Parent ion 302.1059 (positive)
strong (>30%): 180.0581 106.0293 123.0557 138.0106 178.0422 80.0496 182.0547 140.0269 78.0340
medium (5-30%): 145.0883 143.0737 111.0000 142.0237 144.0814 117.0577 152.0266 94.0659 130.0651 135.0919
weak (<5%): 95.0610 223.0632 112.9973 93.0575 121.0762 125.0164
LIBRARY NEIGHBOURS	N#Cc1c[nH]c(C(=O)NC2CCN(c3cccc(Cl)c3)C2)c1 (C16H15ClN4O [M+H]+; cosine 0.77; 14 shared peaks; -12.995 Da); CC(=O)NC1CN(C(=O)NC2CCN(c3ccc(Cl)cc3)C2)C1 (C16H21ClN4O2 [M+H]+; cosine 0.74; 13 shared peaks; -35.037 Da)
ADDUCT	[M+H]+
NEUTRAL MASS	301.0982
FORMULA	C16H16ClN3O
FRAGMENTS	180.0581 C10H11ClN+; 123.0557 C6H7N2O+; 106.0293 C6H4NO+
GROUPS	amide; aniline nitrogen; benzene ring; pyridine; pyrrolidine; aryl chloride
SMILES	O=C(NC1CCN(c2ccc(Cl)cc2)C1)c1ccncc1
NAME	N-[1-(4-chlorophenyl)pyrrolidin-3-yl]pyridine-4-carboxamide
INSTRUMENT	Bruker timsTOF Pro 2
COLLISION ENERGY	40 eV
CCS	172.2
